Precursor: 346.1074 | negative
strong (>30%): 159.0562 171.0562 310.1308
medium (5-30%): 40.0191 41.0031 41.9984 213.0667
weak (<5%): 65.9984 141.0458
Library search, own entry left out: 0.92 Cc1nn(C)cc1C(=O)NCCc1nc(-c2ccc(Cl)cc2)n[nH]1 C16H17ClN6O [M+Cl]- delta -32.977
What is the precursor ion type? [M+Cl]-
Best-fit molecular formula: C16H17N5O2
SMILES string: Cn1cc(NC(=O)CCCc2nc(=O)c3ccccc3[nH]2)cn1
Which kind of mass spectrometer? Orbitrap ID-X, MSn scans merged into one pseudo-MS2
CE: stepped or merged NCE 15/20/40/60
